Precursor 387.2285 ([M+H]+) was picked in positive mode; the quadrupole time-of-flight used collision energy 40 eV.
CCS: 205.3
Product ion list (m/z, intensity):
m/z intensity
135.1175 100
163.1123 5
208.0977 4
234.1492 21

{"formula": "C22H30N2O4", "smiles": "COc1ccc(NC(=O)CCNC(=O)C23CC4CC(CC(C4)C2)C3)cc1OC"}
